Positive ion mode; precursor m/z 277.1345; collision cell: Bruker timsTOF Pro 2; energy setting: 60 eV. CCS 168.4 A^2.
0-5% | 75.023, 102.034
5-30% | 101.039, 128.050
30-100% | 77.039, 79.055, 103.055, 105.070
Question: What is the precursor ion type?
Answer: [M+H]+
Question: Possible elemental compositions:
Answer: C15H17FN2O2 (-0.7 ppm), C12H21ClF4 (+1.6 ppm), C10H17F5N2O (+4.1 ppm), C8H14F2N8O (+4.9 ppm), C7H18F2N4O5 (+9.8 ppm); 21 CHNOPSFCl formulas within 10 ppm
Question: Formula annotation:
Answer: C15H17FN2O2
Question: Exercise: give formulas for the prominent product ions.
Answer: 128.050 C9H6N+, 79.055 C6H7+, 77.039 C6H5+
Question: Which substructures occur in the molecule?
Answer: amide; secondary amine; benzene ring; furan; aryl fluoride
Question: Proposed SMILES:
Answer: Cc1ccoc1C(C)NC(C(N)=O)c1ccc(F)cc1
Question: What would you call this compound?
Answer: 2-(4-fluorophenyl)-2-{[1-(3-methylfuran-2-yl)ethyl]amino}acetamide
